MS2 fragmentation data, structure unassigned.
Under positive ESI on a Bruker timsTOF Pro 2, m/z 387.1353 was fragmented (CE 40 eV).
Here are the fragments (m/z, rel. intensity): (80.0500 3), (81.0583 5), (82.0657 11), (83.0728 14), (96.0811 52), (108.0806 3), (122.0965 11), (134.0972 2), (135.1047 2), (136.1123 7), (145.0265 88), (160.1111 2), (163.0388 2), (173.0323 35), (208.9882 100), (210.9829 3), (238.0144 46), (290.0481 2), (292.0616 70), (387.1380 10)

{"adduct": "[M+H]+", "formula": "C18H21F3N2O2S", "name": "4-(2,5-dimethyl-1H-pyrrol-1-yl)-1-[4-(trifluoromethyl)benzenesulfonyl]piperidine", "smiles": "n1(C2CCN(S(=O)(=O)c3ccc(C(F)(F)F)cc3)CC2)c(C)ccc1C"}
